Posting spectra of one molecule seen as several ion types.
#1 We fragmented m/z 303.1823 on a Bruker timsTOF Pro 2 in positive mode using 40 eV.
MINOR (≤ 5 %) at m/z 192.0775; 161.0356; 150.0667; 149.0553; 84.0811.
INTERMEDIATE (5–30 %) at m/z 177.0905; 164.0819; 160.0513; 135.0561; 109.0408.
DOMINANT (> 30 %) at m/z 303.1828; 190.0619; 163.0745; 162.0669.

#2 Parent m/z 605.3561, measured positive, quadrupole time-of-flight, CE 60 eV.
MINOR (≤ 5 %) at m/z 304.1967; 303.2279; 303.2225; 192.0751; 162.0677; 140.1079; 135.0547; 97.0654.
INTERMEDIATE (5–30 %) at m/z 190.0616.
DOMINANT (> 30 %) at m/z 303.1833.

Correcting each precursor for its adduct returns 302.1750 from 303.1823 as [M+H]+, 302.1744 from 605.3561 as [2M+H]+.
Question: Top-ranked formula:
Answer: C16H22N4O2
Question: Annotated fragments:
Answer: from the [2M+H]+ precursor, 303.1833 C16H23N4O2+; 192.0751 C9H10N3O2+; 190.0616 C9H8N3O2+; 162.0677 C8H8N3O+
Question: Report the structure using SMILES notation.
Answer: COc1ccc2nc(C)c(C(=O)N3CCCC3C(C)C)n2n1
